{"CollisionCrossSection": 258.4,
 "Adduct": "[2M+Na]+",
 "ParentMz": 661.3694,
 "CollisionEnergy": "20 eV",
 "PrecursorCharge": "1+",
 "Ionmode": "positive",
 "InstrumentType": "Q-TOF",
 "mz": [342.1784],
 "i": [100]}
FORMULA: C17H25N3O3
FRAGMENTS: 342.1784 C17H25N3NaO3+
RDBE: 7
